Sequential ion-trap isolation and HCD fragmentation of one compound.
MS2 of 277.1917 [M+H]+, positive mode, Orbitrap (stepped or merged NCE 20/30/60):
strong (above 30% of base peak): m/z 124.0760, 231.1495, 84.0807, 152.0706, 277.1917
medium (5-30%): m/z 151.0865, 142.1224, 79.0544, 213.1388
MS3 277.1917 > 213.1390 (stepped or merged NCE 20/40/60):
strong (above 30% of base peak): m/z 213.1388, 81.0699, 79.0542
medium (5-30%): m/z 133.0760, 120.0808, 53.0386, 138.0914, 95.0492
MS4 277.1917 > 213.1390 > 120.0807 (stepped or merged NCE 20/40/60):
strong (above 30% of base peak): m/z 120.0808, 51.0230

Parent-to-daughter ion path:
C16H25N2O2+ -(C2H8O2)-> C14H17N2+ -(C6H7N)-> C8H10N+
formula	C16H24N2O2
smiles	C1(OCC)CCCCC1NC(=O)c1ncc(C)cc1C
